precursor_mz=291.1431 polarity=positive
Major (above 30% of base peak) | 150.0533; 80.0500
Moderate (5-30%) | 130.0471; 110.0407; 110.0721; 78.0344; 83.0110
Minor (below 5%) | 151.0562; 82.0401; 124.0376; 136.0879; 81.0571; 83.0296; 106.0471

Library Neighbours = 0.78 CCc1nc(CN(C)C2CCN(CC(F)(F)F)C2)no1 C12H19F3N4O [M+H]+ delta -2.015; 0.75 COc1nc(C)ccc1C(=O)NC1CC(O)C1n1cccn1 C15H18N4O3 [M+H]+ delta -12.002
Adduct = [M+H]+
Neutral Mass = 290.1354
Formula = C12H17F3N4O
Fragments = 150.0533 C6H7F3N+, 83.0110 C2H2F3+, 82.0401 C3H4N3+, 80.0500 C5H6N+, 78.0344 C5H4N+
Smiles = C1(c2nc(C3CC3)n[nH]2)CC(OC)CN1CC(F)(F)F
Name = 3-cyclopropyl-5-[(2S,4R)-4-methoxy-1-(2,2,2-trifluoroethyl)pyrrolidin-2-yl]-1H-1,2,4-triazole
Instrument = Bruker timsTOF Pro 2
Collision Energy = 60 eV
Ccs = 160.0
